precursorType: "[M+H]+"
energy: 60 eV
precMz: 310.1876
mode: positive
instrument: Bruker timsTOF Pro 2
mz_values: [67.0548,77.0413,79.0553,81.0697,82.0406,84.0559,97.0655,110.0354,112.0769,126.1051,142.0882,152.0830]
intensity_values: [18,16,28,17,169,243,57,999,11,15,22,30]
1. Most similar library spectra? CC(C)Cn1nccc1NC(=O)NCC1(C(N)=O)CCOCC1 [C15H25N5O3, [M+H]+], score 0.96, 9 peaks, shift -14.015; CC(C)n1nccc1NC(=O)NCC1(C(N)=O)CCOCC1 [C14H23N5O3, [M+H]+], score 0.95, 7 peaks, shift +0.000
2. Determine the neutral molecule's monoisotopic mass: 309.1801
3. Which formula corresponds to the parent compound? C14H23N5O3
4. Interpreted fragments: 110.0354 C4H4N3O+; 84.0559 C3H6N3+; 82.0406 C3H4N3+
5. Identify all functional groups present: amide; urea; pyrazole
6. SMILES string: O=C(N)C1(CNC(=O)Nc2ccnn2CCC)CCOCC1
